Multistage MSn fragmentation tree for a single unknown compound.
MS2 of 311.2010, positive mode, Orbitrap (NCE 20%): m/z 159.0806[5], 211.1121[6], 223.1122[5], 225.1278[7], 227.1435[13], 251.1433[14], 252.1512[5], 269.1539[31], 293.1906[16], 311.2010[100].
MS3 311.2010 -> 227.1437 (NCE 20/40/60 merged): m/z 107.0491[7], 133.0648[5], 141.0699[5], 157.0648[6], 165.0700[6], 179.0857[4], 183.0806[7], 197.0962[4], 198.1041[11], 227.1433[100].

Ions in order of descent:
C21H27O2+ -(C5H8O)-> C16H19O+
{"adduct": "[M+H]+", "formula": "C21H26O2", "smiles": "C1CC2C3CCC4=CC(=O)CCC4=C3C=CC2(C)C1(O)CC=C", "name": "Altrenogest"}
